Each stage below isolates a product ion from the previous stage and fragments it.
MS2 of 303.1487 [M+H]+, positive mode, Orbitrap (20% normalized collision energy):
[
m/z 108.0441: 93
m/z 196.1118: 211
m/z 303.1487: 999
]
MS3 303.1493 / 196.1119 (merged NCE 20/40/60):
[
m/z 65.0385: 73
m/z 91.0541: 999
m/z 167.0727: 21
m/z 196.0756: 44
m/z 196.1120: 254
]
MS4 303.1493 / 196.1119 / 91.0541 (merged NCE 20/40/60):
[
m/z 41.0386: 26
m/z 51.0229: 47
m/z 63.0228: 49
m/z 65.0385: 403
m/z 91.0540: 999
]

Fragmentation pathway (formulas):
C20H19N2O+, minus C6H5NO gives C14H14N+, minus C7H7N gives C7H7+
FORMULA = C20H18N2O
NAME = N,N-dibenzylpyridine-3-carboxamide
SMILES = O=C(c1cccnc1)N(Cc1ccccc1)Cc1ccccc1
